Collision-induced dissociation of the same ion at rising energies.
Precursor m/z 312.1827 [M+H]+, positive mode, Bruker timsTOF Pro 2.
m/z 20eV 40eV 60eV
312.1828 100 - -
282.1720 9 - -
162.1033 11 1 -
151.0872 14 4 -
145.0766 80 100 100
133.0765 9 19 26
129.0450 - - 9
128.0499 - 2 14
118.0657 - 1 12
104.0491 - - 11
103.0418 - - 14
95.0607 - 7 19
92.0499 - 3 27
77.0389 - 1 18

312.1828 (C17H22N5O+) rules the low-energy spectrum, and 145.0766 (C9H9N2+) rules the high-energy one.
{"fragments": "162.1033 C9H12N3+, 151.0872 C8H11N2O+, 145.0766 C9H9N2+, 133.0765 C8H9N2+, 128.0499 C9H6N+, 118.0657 C8H8N+, 104.0491 C7H6N+, 103.0418 C7H5N+", "formula": "C17H21N5O", "smiles": "Cn1nccc1C1OCCC1NCc1nc2ccccc2n1C"}
